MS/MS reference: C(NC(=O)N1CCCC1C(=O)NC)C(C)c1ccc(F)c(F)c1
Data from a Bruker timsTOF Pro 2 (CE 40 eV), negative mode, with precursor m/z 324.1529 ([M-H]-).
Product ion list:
MAJOR: 127.088 [C6H11N2O-]
MODERATE: 99.056 [C4H7N2O-]	125.071 [C6H9N2O-]
MINOR: 99.063
Ion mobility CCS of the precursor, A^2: 176.4
